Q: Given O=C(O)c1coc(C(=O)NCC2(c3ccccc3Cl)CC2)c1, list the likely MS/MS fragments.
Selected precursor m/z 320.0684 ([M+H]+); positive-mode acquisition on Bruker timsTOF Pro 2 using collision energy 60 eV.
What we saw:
92.998 55
115.055 73
125.016 79
127.055 21
128.062 53
129.070 100
130.078 47
139.003 37
Ion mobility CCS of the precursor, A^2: 172.7
